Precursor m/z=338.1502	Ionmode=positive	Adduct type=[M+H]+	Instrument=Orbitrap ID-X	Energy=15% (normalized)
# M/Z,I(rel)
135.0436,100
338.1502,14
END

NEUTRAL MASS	337.1426
FORMULA	C19H19N3O3
FRAGMENTS	135.0436 C8H7O2+
SMILES	COc1ccc(C(=O)Nc2nnc(Cc3ccc(C)cc3C)o2)cc1
